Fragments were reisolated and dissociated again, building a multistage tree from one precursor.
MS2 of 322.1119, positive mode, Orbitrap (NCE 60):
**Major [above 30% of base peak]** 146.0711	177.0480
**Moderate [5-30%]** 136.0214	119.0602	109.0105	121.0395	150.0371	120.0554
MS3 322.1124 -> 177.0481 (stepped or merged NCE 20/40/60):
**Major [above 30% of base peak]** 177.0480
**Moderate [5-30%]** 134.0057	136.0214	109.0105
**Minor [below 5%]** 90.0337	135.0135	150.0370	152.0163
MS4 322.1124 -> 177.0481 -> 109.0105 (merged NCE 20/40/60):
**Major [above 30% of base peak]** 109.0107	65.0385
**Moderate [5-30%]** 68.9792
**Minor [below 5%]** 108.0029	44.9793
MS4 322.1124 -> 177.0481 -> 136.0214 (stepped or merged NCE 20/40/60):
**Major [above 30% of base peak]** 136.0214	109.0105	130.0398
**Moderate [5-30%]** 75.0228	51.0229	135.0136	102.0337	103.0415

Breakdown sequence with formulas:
C17H16N5S+ -(C8H7N3)-> C9H9N2S+ -(C2H3N)-> C7H6NS+
Question: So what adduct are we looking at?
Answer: [M+H]+
Question: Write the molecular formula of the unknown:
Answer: C17H15N5S
Question: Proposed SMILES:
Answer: N#Cc1cccc(N2CCN(c3nsc4ccccc34)CC2)n1
